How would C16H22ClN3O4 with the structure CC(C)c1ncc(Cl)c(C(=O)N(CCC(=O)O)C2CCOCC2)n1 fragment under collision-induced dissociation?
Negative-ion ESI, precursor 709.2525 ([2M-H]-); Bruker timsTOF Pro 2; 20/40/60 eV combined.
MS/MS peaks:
DOMINANT: 282.101 [C13H17ClN3O2-] 354.123 [C16H21ClN3O4-]. INTERMEDIATE: 155.038 [C7H8ClN2-]. MINOR: 169.054 310.132 [C15H21ClN3O2-].
CCS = 265.7
